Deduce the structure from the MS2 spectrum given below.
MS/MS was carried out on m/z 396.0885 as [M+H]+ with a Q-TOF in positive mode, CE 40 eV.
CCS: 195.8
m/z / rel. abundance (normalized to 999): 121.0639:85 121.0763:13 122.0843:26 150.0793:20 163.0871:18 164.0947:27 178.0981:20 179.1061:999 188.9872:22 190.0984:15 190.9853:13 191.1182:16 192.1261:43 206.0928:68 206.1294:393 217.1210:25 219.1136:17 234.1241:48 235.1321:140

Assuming [M+H]+, what neutral mass results? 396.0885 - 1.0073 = 395.0812 Da.
A 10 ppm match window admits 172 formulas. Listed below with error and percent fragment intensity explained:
C14H14FN7O4S +0.1 ppm, 100%
C15H20Cl2FN3O4 -0.7 ppm, 100%
C13H16ClF2N5O5 +1.1 ppm, 100%
C15H18N5O4PS -1.2 ppm, 100%
C18H19Cl2N3O3 +2.2 ppm, 100%
Coverage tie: C18H19Cl2N3O3 and C14H14FN7O4S. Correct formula C18H19Cl2N3O3, mass error +2.2 ppm, RDBE 10.
Major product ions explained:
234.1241 C12H16N3O2+, loss of C6H4Cl2O
206.1294 C11H16N3O+, loss of C7H4Cl2O2
206.0928 C10H12N3O2+, loss of C8H8Cl2O
121.0639 C8H9O+, loss of C10H11Cl2N3O2
Formula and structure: C18H19Cl2N3O3; c1(NC(=O)C(C)Oc2cccc(Cl)c2Cl)ccc(N2CCOCC2)cn1
WARNING: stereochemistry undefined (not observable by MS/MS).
